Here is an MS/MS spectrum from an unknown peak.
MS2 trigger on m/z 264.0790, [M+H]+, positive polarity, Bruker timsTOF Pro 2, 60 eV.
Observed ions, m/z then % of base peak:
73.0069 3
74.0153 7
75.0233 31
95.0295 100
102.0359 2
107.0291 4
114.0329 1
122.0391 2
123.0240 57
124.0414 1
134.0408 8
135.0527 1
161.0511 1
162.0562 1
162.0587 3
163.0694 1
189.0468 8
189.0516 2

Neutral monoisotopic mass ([M+H]+): 264.0790 - 1.0073 = 263.0717 Da
Tolerance 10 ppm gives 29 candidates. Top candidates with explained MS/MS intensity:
C12H10FN3O3 +4.2 ppm, 98%
C12H13N3O2S -4.3 ppm, 98%
C10H7F2N7 -5.2 ppm, 97%
C7H8F3N7O -9.6 ppm, 98%
The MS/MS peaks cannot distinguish C12H10FN3O3 from C12H13N3O2S. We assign C12H10FN3O3 (+4.2 ppm error, RDBE 9).
Candidate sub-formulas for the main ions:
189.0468 C10H6FN2O+, loss of C2H5NO2
123.0240 C7H4FO+, loss of C5H7N3O2
107.0291 C7H4F+, loss of C5H7N3O3
95.0295 C6H4F+, loss of C6H7N3O3
75.0233 C6H3+, loss of C6H8FN3O3
Bond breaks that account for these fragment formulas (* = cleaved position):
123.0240 *C(=O)c1ccccc1F
95.0295 *c1ccccc1F
75.0233 *c1ccccc1*
Result: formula C12H10FN3O3, SMILES O=C(O)Cn1cc(NC(=O)c2ccccc2F)cn1
